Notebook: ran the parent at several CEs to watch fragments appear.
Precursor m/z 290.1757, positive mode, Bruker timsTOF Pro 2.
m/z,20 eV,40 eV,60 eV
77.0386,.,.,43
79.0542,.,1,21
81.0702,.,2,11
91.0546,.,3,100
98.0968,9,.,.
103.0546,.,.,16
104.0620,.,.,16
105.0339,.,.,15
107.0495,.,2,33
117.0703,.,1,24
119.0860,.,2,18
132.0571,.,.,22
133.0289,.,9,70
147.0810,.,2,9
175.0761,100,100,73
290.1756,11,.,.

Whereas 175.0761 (C11H11O2+) is the most intense fragment under gentle conditions, 91.0546 (C7H7+) prevails under harsh ones.
PRECURSOR_TYPE: [M+H]+. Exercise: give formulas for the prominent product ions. 175.0761 C11H11O2+, 133.0289 C8H5O2+, 132.0571 C9H8O+, 119.0860 C9H11+, 117.0703 C9H9+, 107.0495 C7H7O+, 105.0339 C7H5O+, 104.0620 C8H8+. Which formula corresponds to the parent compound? C17H23NO3. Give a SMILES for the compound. CC1(C)Cc2cc(C(=O)NC3CCC(CO)C3)ccc2O1. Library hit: N-[(1S,3R)-3-(hydroxymethyl)cyclopentyl]-2,2-dimethyl-2,3-dihydro-1-benzofuran-5-carboxamide.
